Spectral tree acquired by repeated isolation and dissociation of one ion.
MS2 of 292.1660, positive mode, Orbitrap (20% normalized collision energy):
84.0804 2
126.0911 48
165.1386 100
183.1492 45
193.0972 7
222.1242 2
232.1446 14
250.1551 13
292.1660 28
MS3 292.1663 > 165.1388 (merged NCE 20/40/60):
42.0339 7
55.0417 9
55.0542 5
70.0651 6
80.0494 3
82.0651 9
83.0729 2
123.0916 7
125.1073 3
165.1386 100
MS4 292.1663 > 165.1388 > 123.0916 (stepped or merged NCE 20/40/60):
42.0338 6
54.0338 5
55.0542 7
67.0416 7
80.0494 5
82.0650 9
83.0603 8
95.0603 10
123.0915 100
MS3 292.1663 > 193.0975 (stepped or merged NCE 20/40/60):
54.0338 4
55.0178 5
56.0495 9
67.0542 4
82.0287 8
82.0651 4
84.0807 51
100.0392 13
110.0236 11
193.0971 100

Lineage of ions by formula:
C15H22N3O3+ -(C5H5NO3)-> C10H17N2+ -(C3H6)-> C7H11N2+
C15H22N3O3+ -(C5H9NO)-> C10H13N2O2+
ADDUCT: [M+H]+
FORMULA: C15H21N3O3
SMILES: CC(=O)N(CC1CCCN1C(=O)Cc1ccon1)C1CC1
